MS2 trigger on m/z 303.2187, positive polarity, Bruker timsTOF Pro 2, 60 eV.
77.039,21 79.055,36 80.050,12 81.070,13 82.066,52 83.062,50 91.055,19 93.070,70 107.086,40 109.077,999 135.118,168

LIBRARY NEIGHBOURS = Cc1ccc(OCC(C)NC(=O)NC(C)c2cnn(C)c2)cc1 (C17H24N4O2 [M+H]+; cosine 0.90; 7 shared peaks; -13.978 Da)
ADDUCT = [M+H]+
CANDIDATE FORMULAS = C17H26N4O (+2.5 ppm), C16H31ClN2O (-3.5 ppm), C14H30N4OS (-8.6 ppm); 9 CHNOPSFCl formulas within 10 ppm
FORMULA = C17H26N4O
SMILES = CC(NC(=O)NC12CC3CC(CC(C3)C1)C2)c1ccn(C)n1
